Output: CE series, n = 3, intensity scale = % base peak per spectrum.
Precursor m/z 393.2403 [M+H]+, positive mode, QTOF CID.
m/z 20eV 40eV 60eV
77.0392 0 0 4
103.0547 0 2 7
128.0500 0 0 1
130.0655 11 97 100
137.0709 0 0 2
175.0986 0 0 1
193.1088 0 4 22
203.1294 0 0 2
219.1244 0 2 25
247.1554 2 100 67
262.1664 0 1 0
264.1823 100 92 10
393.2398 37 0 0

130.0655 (C9H8N+) becomes the base peak at high energy, while 264.1823 (C13H22N5O+) holds that role at low energy.
FORMULA: C22H28N6O
NAME: N-[(1H-indol-7-yl)methyl]-1-[6-(morpholin-4-yl)pyrimidin-4-yl]piperidin-3-amine
SMILES: c1cc(CNC2CCCN(c3cc(N4CCOCC4)ncn3)C2)c2[nH]ccc2c1
